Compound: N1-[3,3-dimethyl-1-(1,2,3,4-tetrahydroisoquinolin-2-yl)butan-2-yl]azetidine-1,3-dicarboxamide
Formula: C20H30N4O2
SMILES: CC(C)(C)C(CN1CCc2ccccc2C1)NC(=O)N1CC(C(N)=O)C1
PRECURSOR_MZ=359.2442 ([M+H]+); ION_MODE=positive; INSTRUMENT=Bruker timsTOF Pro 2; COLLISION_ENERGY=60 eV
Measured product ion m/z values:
70.065 (36) 85.040 (41) 112.113 (40) 117.070 (41)
119.086 (59) 143.001 (71) 146.097 (89) 155.118 (100)
